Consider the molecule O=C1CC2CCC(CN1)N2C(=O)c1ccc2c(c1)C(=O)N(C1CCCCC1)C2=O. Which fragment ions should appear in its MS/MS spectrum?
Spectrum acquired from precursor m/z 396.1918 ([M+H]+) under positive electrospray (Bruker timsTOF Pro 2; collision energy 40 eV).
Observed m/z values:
strong (>30%): 174.0196 [C9H4NO3+] 256.0973 [C15H14NO3+]
medium (5-30%): 82.0653 [C5H8N+] 123.0919 [C7H11N2+] 191.0459 273.1242 [C15H17N2O3+] 336.1708 [C20H22N3O2+] 337.1582 [C20H21N2O3+] 354.1823 [C20H24N3O3+] 378.1816 [C22H24N3O3+] 379.1700
weak (<5%): 79.0545 [C6H7+] 103.0179 [C7H3O+] 144.0447 [C9H6NO+] 146.0240 [C8H4NO2+] 148.0391 [C8H6NO2+] 296.1037 [C16H14N3O3+] 297.1237 [C17H17N2O3+] 326.1864 [C19H24N3O2+] 351.1714 [C21H23N2O3+]
CCS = 206.7
